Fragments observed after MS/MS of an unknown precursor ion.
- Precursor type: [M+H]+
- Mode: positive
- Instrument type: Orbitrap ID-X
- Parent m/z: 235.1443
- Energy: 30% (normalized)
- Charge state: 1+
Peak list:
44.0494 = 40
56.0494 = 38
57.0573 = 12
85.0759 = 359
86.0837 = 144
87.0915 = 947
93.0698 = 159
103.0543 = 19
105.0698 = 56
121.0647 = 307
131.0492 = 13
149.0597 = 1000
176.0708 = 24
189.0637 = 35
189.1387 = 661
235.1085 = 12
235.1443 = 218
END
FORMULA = C13H18N2O2
GROUPS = carboxylic acid; secondary amine; tertiary amine; benzene ring; piperazine
SMILES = Cc1cccc(C(C(=O)O)N2CCNCC2)c1
NAME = 2-(Piperazin-1-yl)-2-(m-tolyl)acetic acid
